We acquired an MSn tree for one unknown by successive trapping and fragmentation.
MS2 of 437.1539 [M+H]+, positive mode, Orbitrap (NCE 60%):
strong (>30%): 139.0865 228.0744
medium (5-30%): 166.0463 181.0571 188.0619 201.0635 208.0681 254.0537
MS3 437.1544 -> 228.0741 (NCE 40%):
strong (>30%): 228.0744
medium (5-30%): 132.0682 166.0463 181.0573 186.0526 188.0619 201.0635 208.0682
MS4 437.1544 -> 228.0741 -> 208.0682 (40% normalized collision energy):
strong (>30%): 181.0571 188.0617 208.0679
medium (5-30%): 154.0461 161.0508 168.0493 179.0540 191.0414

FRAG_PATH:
C19H20F3N6O3+ -(C9H11N3O3)-> C10H9F3N3+ -(FH)-> C10H8F2N3+
Formula	C19H19F3N6O3
Smiles	O=C(NCC1CCCC12NC(=O)NC2=O)Nc1ccn(-c2cccc(C(F)(F)F)c2)n1
